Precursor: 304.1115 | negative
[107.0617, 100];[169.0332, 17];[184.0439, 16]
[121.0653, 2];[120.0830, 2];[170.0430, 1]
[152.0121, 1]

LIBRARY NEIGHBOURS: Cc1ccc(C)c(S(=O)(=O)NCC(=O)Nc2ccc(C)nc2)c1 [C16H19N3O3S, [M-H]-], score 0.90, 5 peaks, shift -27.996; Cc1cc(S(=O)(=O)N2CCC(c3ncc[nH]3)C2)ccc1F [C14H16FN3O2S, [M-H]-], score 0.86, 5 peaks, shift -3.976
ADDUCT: [M-H]-
FORMULA: C15H19N3O2S
PRECURSOR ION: C15H18N3O2S-
SMILES: O=S(=O)(c1ccc(CC)cc1)N1Cc2c[nH]nc2C(C)C1
INSTRUMENT: Bruker timsTOF Pro 2
COLLISION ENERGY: 40 eV
CCS: 167.6
